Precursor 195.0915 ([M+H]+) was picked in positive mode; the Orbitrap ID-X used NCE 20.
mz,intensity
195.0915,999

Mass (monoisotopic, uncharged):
194.0844
State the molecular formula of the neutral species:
C13H10N2
